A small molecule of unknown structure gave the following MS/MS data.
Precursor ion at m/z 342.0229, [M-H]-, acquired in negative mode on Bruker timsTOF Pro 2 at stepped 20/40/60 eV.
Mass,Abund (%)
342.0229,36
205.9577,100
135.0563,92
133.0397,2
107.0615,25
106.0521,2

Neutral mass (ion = [M-H]-): 342.0229 + 1.0073 = 343.0302 Da.
Taking C14H12Cl2FN3O2 from the 111 candidates at 10 ppm (+3.3 ppm error, RDBE 9).
How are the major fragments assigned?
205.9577 C7H3Cl2FNO-, loss of C7H8N2O
135.0563 C7H7N2O-, loss of C7H4Cl2FNO
107.0615 C6H7N2-, loss of C8H4Cl2FNO2
Substructures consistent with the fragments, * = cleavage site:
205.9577 *NC(=O)c1cc(F)c(Cl)cc1Cl
135.0563 *C1(c2ncc[nH]2)CCOC1
Answer: 2,4-dichloro-5-fluoro-N-[3-(1H-imidazol-2-yl)oxolan-3-yl]benzamide; C14H12Cl2FN3O2; O=C(NC1(c2ncc[nH]2)CCOC1)c1cc(F)c(Cl)cc1Cl
